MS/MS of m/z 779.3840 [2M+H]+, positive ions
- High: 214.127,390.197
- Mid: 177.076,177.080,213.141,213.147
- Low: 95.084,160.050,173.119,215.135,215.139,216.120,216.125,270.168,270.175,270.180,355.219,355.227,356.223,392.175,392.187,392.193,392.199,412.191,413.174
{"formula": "C19H27N5O2S", "fragments": "214.127 C11H20NOS+", "groups": "amide, thioether, pyridine, imidazole", "smiles": "CSC(C)C(=O)NC1(CNC(=O)c2cnc3c(c2)ncn3C)CCCCC1", "name": "3-methyl-N-({1-[2-(methylsulfanyl)propanamido]cyclohexyl}methyl)-3H-imidazo[4,5-b]pyridine-6-carboxamide", "instrument": "Bruker timsTOF Pro 2", "collision_energy": "40 eV", "ccs": "272.5"}
